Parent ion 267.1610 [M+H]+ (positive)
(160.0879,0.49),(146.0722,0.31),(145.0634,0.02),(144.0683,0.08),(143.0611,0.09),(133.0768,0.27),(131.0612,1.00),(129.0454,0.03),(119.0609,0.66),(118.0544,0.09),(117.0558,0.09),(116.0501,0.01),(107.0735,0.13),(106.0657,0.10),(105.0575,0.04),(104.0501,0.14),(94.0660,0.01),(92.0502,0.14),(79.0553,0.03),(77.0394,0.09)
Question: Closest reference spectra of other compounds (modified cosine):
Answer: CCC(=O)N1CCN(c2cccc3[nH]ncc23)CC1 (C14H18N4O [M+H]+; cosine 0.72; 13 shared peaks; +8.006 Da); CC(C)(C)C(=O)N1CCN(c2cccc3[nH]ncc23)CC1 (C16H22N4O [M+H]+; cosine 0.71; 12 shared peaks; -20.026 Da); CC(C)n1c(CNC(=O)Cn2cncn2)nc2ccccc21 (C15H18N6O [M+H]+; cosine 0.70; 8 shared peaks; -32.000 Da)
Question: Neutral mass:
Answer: 266.1531
Question: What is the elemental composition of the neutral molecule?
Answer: C16H18N4
Question: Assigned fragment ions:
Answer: 160.0879 C9H10N3+, 146.0722 C8H8N3+, 133.0768 C8H9N2+, 131.0612 C8H7N2+, 119.0609 C7H7N2+, 107.0735 C7H9N+, 104.0501 C7H6N+, 92.0502 C6H6N+
Question: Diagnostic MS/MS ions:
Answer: 77.0394 = phenyl
Question: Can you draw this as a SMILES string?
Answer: Cc1cccc(CN(C)c2nc3ccccc3n2C)n1
Question: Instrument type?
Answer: Bruker timsTOF Pro 2
Question: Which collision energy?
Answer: 60 eV
Question: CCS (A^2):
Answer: 159.1
